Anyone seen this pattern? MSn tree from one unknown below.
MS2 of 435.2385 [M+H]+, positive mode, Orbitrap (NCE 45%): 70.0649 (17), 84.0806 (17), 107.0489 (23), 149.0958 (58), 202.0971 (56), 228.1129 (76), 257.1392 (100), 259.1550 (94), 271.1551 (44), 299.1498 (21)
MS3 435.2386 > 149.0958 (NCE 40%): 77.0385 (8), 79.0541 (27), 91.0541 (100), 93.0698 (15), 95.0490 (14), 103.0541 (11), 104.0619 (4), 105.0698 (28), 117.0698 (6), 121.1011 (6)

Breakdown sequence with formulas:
C25H31N4O3+ -(C15H18N4O2)-> C10H13O+
- So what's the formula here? C25H30N4O3
- Structure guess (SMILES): CC(C)c1ccc(OCC(=O)N2CCC(c3nn(C)c(=O)n3-c3ccccc3)CC2)cc1
